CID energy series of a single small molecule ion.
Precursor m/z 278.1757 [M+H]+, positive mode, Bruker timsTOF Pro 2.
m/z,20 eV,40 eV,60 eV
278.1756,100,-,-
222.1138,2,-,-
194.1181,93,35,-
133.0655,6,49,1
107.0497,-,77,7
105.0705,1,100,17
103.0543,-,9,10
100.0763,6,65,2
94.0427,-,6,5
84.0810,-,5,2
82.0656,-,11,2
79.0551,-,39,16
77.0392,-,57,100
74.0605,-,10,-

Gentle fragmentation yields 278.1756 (C16H24NO3+) as the main ion, while stronger fragmentation makes 77.0392 (C6H5+) the main ion.
{"fragments": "194.1181 C11H16NO2+, 133.0655 C9H9O+, 107.0497 C7H7O+, 105.0705 C8H9+, 100.0763 C5H10NO+, 82.0656 C5H8N+, 79.0551 C6H7+, 77.0392 C6H5+", "formula": "C16H23NO3", "smiles": "C1COCC(C2CC2)N1CC(O)COc1ccccc1", "name": "1-(3-cyclopropylmorpholin-4-yl)-3-phenoxypropan-2-ol"}
